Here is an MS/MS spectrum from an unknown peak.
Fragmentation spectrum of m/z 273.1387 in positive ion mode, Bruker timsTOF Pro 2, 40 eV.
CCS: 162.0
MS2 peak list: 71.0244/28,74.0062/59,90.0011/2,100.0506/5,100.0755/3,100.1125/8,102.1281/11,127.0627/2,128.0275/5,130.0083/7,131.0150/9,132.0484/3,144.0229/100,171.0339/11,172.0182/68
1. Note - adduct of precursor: [M+H]+
2. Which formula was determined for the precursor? C11H21N4O2S+
3. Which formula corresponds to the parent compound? C11H20N4O2S
4. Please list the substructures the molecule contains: amide; thioether
5. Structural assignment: CC(C)N(C(=O)CSc1n[nH]c(=O)n1C)C(C)C
6. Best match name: 2-[(4-methyl-5-oxo-4,5-dihydro-1H-1,2,4-triazol-3-yl)sulfanyl]-N,N-bis(propan-2-yl)acetamide
